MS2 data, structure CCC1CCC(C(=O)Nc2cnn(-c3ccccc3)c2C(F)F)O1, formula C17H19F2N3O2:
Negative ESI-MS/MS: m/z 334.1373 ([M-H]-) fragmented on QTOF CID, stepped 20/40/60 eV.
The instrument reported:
small peaks (up to 5%): m/z 223.0747; 225.0536; 237.0894; 265.0858 [C15H11N3O2-]; 266.0919 [C15H12N3O2-]; 266.1313; 267.1142 [C16H15N2O2-]
mid-size peaks (5 to 30%): m/z 141.0457 [C9H5N2-]; 210.0666 [C12H8N3O-]; 238.0612 [C13H8N3O2-]; 294.1251 [C17H16N3O2-]
big peaks (over 30%): m/z 334.1373 [C17H18F2N3O2-]
